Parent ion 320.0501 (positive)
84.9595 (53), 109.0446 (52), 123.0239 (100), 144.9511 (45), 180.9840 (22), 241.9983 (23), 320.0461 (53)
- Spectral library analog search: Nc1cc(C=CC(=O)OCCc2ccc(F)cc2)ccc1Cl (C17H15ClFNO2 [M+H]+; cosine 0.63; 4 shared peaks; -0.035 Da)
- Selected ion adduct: [M+H]+
- Mass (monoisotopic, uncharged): 319.0427
- State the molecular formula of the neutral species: C14H10FN3O3S
- Canonical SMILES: Cc1cc(-c2nnc(SCC(=O)c3ccc(F)cc3)o2)no1
- MS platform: Orbitrap ID-X
- Which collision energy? stepped or merged NCE 20/60
